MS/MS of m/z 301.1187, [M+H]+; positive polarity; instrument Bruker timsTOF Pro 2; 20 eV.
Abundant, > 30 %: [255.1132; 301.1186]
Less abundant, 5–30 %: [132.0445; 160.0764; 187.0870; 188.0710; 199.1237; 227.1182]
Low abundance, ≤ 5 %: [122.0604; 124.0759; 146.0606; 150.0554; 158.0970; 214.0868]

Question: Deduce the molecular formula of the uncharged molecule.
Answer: C16H16N2O4
Question: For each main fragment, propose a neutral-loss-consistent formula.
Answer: 255.1132 C15H15N2O2+, 199.1237 C13H15N2+, 187.0870 C11H11N2O+
Question: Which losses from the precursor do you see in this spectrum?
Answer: CH2O2 (formic acid (or H2O + CO)) to 255.1132
Question: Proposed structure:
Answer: C1(c2nc(C)c(C(=O)Nc3cccc(CC(=O)O)c3)o2)CC1
Question: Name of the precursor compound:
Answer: 2-[3-(2-cyclopropyl-4-methyl-1,3-oxazole-5-amido)phenyl]acetic acid
